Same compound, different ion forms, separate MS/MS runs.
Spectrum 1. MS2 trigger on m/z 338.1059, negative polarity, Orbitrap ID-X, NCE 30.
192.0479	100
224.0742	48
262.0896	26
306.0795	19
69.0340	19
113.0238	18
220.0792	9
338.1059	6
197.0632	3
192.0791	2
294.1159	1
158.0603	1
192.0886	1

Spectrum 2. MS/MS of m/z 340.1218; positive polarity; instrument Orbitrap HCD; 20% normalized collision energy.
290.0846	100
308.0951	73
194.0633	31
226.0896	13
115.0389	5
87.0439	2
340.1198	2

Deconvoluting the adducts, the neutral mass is 339.1132 from 338.1059 as [M-H]-, 339.1145 from 340.1218 as [M+H]+.
1. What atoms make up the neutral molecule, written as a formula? C16H21NO5S
2. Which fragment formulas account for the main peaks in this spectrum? from the [M-H]- precursor, 306.0795 C15H16NO4S-; 262.0896 C14H16NO2S-; 224.0742 C11H14NO2S-; 192.0479 C10H10NOS-; 69.0340 C4H5O-
3. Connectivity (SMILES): c12sc(NC(=O)CCCC(=O)O)c(C(=O)OC)c1CCCCC2
